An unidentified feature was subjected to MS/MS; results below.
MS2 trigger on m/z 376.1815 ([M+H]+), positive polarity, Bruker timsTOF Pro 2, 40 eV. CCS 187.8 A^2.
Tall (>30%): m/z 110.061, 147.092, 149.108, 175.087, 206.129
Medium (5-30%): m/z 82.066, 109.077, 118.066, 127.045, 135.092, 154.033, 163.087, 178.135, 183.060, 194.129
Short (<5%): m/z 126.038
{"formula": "C18H25N5O2S", "smiles": "Cc1nc(C)c(CC(=O)NCC2CC(=O)N(C)C2c2cnn(C)c2C)s1"}
